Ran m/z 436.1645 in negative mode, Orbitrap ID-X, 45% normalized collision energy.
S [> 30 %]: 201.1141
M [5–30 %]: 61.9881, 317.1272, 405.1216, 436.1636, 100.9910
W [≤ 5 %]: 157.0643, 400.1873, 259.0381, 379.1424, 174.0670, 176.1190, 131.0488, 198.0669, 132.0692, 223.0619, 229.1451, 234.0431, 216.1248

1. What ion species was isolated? [M-H]-
2. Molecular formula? C22H24ClN7O
3. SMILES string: CNC(=O)c1ccccc1Nc1nc(Nc2ccc(N3CCNCC3)cc2)ncc1Cl
